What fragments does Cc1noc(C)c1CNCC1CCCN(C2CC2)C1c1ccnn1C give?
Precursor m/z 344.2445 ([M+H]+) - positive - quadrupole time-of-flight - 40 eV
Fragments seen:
**strong, > 30 %** 95.0607 [C5H7N2+],110.0604 [C6H8NO+],124.1124 [C8H14N+],149.1081 [C9H13N2+]
**medium, 5–30 %** 68.0499 [C4H6N+],83.0607 [C4H7N2+],110.0964 [C7H12N+],121.0758 [C7H9N2+],135.0927 [C8H11N2+],136.1129 [C9H14N+],206.1654 [C12H20N3+]
**weak, ≤ 5 %** 72.0814 [C4H10N+],96.0808 [C6H10N+],108.0807 [C7H10N+],109.0767 [C6H9N2+],111.1025
Collision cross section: 180.2
